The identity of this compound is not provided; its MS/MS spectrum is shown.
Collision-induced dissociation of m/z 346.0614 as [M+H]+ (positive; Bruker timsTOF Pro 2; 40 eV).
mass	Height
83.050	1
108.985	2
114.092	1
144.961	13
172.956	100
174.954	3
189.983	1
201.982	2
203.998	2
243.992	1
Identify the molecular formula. C15H17Cl2NO4
Canonical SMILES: O=C(O)CCN(C(=O)c1cccc(Cl)c1Cl)C1CCOCC1
Which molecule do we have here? 3-[1-(2,3-dichlorophenyl)-N-(oxan-4-yl)formamido]propanoic acid
